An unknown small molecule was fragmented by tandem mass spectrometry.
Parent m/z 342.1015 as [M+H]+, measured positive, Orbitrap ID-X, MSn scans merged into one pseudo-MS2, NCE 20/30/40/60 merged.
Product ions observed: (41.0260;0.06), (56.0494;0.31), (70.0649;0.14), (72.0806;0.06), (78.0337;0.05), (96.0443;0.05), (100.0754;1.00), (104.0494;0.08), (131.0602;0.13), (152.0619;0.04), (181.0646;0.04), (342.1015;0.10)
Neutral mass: 341.0946
PRECURSOR_FORMULA: C16H16N5O2S+
Can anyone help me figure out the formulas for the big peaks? 100.0754 C5H10NO+; 72.0806 C4H10N+; 70.0649 C4H8N+; 56.0494 C3H6N+; 41.0260 C2H3N+
Formula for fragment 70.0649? C4H8N+
To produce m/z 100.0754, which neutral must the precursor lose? C11H6N4OS
Marker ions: 100.0754 = methylene-morpholinium
Which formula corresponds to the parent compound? C16H15N5O2S
Sum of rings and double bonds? 12
Detected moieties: tertiary amine, benzene ring, morpholine, furan
In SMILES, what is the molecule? c1ccc2oc(-c3nn4c(CN5CCOCC5)nnc4s3)cc2c1
